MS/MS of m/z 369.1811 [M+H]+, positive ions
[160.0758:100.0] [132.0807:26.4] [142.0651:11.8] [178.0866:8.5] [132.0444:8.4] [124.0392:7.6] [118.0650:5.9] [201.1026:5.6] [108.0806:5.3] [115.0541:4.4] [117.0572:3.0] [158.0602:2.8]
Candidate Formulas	C21H24N2O4 (+0.6 ppm), C16H25ClN6O2 (+2.9 ppm), C15H25N6O3P (+3.4 ppm), C16H33ClN2OS2 (+4.2 ppm); 33 CHNOPSFCl formulas within 5 ppm
Formula	C21H24N2O4
Fragments	178.0866 C10H12NO2+; 160.0758 C10H10NO+; 142.0651 C10H8N+; 132.0807 C9H10N+; 132.0444 C8H6NO+
Class	Organoheterocyclic compounds > Indolizidines
Name	Mitraphylline
Smiles	COC(=O)C1=COC(C)C2CN3CCC4(C(=O)Nc5ccccc54)C3CC12
Main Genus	Uncaria
Instrument	Orbitrap ID-X
Collision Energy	NCE 60%
